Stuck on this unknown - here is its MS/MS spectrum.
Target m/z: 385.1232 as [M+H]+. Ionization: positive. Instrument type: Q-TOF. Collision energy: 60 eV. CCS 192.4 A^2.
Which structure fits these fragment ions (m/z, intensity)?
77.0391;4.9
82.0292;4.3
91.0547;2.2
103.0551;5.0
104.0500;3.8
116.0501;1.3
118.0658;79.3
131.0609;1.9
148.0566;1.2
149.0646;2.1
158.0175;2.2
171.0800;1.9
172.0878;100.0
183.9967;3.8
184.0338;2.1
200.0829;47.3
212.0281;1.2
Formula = C20H18ClFN4O
Smiles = Cn1c(CC(=O)N2CCCc3c(Cl)ccc(F)c32)nnc1-c1ccccc1
